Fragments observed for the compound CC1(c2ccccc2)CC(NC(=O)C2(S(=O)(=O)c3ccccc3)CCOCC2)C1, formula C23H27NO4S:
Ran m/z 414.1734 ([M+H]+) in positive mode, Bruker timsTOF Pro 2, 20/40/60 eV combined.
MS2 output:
strong (>30%): 117.071 [C9H9+] 145.102 [C11H13+] 242.155 [C16H20NO+] 272.166 [C17H22NO2+] 414.175 [C23H28NO4S+]
medium (5-30%): 91.055 [C7H7+] 98.061 [C5H8NO+] 105.071 [C8H9+] 125.006 [C6H5OS+] 130.079 [C10H10+]
CCS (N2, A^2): 201.3
